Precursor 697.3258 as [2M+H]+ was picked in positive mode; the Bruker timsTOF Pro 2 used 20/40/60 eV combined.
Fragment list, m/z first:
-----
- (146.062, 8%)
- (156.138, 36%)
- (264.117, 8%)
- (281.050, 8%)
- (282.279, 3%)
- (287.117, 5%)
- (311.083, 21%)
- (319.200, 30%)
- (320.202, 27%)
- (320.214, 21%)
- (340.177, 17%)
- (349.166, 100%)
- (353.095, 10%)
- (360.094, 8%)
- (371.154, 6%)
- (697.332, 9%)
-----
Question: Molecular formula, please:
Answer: C20H20N4O2
Question: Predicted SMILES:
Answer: CC1CC(=O)NCCN1C(=O)c1cccc(Nc2ccc(C#N)cc2)c1
